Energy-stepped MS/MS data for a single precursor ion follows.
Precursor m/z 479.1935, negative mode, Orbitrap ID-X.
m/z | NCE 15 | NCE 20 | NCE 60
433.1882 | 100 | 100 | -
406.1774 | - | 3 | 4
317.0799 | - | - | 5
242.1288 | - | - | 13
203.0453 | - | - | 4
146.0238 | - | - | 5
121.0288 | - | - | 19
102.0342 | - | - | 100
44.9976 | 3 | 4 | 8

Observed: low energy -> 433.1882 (C24H25N4O4-) base peak; high energy -> 102.0342 (C7H4N-) base peak.
1. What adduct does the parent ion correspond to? [M+HCOO]-
2. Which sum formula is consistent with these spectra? C24H26N4O4
3. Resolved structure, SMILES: c12ccccc1c(=O)n(CCN1CCCC1)nc2CNC(=O)c1ccc(C(=O)OC)cc1
